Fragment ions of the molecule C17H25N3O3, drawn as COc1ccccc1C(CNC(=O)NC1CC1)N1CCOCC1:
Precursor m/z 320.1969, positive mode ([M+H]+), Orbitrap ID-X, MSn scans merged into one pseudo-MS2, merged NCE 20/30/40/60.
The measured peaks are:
#peak_mz, RA, assignment
320.1945, 77, 
233.1284, 330, C13H17N2O2+
150.0911, 999, C9H12NO+
135.0677, 119, C8H9NO+
121.0646, 406, C8H9O+
119.0728, 132, C8H9N+
118.0649, 474, C8H8N+
118.0412, 85, C8H6O+
117.0572, 64, C8H7N+
108.0568, 131, C7H8O+
107.0491, 76, C7H7O+
103.0541, 102, C8H7+
95.0491, 142, C6H7O+
93.0697, 59, C7H9+
91.0541, 467, C7H7+
90.0463, 121, C7H6+
79.0541, 74, C6H7+
77.0384, 92, C6H5+
65.0385, 93, C5H5+
58.0649, 112, C3H8N+
